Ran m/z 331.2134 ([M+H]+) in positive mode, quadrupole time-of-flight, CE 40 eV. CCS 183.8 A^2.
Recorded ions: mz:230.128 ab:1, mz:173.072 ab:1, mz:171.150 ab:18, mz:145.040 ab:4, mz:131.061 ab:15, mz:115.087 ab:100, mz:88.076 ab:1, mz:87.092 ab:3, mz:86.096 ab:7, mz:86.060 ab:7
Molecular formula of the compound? C18H26N4O2. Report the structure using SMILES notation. CCN(CCc1nc(-c2ccccc2)no1)CC(=O)NC(C)(C)C. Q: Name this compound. N-tert-butyl-2-{ethyl[2-(3-phenyl-1,2,4-oxadiazol-5-yl)ethyl]amino}acetamide.
